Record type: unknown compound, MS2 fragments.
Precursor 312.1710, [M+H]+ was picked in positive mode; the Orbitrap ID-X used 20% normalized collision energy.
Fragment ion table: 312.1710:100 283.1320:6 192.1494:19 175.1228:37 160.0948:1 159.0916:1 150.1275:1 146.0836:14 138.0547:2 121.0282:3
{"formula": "C18H21N3O2", "smiles": "CCN(CC)c1ccc(C=NNC(=O)c2ccc(O)cc2)cc1"}
